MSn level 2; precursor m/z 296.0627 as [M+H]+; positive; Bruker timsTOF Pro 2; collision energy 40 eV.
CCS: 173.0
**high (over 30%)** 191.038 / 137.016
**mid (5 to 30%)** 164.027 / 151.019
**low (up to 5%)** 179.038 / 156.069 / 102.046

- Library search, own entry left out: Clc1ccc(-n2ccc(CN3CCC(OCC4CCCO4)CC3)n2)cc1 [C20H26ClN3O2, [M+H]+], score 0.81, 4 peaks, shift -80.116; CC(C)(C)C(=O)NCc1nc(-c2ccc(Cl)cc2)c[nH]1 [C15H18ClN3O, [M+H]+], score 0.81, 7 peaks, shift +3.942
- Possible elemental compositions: C13H14ClN3OS (+2.8 ppm), C11H5N9O2 (-4.1 ppm), C13H8F3N3O2 (-4.9 ppm); 52 CHNOPSFCl formulas within 10 ppm
- Which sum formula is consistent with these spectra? C13H14ClN3OS
- Functional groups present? amide; thioether; benzene ring; imidazole; aryl chloride
- Give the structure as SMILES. CSCC(=O)NCc1nc(-c2ccc(Cl)cc2)c[nH]1
- Putative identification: N-{[4-(4-chlorophenyl)-1H-imidazol-2-yl]methyl}-2-(methylsulfanyl)acetamide
